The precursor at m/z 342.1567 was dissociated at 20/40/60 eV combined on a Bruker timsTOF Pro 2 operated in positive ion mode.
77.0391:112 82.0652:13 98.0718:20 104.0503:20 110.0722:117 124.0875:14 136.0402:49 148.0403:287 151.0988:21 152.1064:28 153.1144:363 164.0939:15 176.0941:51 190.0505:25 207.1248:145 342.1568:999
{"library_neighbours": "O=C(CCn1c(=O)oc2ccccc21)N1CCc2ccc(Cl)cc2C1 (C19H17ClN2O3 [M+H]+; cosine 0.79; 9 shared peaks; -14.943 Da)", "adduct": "[M+H]+", "candidate_formulas": "C17H19N5O3 (+1.9 ppm), C17H27NO2S2 (+3.2 ppm), C14H20F5N3O (-9.5 ppm); 44 CHNOPSFCl formulas within 10 ppm", "formula": "C17H19N5O3", "precursor_ion": "C17H20N5O3+", "diagnostic_ions": "77.0391 = phenyl", "smiles": "CCc1nnc2n1CCN(C(=O)CCn1c(=O)oc3ccccc31)C2"}
